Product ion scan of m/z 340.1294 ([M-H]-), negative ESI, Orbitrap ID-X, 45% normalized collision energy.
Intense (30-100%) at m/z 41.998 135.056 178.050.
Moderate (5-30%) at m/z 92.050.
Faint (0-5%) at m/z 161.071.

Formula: C18H19N3O4
Diagnostic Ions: 41.998 = cyanate
Groups: amide; benzene ring; pyridine
Smiles: Cc1ccc(C(=O)NCCNC(=O)c2ccc3c(c2)OCCO3)cn1
